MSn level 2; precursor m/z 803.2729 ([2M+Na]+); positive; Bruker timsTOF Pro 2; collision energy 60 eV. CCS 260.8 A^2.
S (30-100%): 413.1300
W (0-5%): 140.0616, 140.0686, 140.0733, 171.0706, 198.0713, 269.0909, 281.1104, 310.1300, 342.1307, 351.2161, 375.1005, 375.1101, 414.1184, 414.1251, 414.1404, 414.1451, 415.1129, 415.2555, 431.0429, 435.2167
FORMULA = C20H23FN2O3S
PRECURSOR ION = C40H46F2N4NaO6S2+
GROUPS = amide; sulfonamide; benzene ring; pyrrolidine; aryl fluoride
SMILES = Cc1ccc(S(=O)(=O)N2CCCC2)cc1C(=O)NC(C)c1ccc(F)cc1
NAME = N-[1-(4-fluorophenyl)ethyl]-2-methyl-5-(pyrrolidine-1-sulfonyl)benzamide
